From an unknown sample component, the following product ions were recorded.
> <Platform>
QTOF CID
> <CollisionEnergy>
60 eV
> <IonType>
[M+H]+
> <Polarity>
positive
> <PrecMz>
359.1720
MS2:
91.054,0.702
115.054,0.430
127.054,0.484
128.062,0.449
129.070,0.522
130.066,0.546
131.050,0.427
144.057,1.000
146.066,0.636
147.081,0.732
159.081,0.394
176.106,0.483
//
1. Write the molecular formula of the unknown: C18H22N4O4
2. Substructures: amide; alcohol; methoxy; benzene ring
3. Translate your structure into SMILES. C(=O)(c1cn(C2COCC2O)nn1)N1CCc2ccc(OC)cc2CC1
